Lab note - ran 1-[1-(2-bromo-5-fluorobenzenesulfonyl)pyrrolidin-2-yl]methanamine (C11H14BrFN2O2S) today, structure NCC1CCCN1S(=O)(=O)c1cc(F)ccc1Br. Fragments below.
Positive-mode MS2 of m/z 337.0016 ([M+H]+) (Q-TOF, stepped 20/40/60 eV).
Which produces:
82.065:41 83.073:24 84.082:174 94.022:150 112.032:34 172.940:814 200.947:259 236.903:283 265.929:174 319.975:999 337.002:507
CCS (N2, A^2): 161.8
